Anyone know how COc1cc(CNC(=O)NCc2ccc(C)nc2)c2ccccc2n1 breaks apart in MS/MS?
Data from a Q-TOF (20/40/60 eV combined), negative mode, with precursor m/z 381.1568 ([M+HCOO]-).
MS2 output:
#mass/charge,Abundance,assignment
92.049,61,C6H6N-
171.056,103,C10H7N2O-
172.064,40,
187.088,999,C11H11N2O-
335.151,595,C19H19N4O2-
